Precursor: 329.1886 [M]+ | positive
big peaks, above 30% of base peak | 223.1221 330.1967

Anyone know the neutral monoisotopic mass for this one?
329.1892
Proposed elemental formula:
C22H23N3
Assign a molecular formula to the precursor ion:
C22H23N3+
Equivalents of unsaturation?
13
Proposed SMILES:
c1cc(N)c(C)cc1C(=C1C=CC(=N)C(C)=C1)c1ccc(N)c(C)c1
What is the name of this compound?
new fuchsin free base
Instrument:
Orbitrap ID-X
CE:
NCE 60
